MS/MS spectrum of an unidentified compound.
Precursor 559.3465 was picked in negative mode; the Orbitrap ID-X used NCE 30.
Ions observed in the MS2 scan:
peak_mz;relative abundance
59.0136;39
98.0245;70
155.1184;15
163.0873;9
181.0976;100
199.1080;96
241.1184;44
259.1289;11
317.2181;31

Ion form [M-H]-; neutral M computed as 559.3465 + 1.0073 = 560.3538.
Of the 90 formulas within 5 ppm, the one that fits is C25H48N6O8 (+0.7 ppm, RDBE 5).
Breaking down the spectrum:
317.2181 C14H29N4O4-, loss of C11H18N2O4
259.1289 C11H19N2O5-, loss of C14H28N4O3
241.1184 C11H17N2O4-, loss of C14H30N4O4
199.1080 C9H15N2O3-, loss of C16H32N4O5
181.0976 C9H13N2O2-, loss of C16H34N4O6
163.0873 C9H11N2O-, loss of C16H36N4O7
155.1184 C8H15N2O-, loss of C17H32N4O7
98.0245 C4H4NO2-, loss of C21H43N5O6
59.0136 C2H3O2-, loss of C23H44N6O6
The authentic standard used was deferoxamine, C25H48N6O8, SMILES ON(CCCCCN)C(=O)CCC(=O)NCCCCCN(O)C(=O)CCC(=O)NCCCCCN(O)C(C)=O.
Biosynthetic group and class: Fatty acids / Fatty amides / N-acyl amines
Which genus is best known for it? Streptomyces
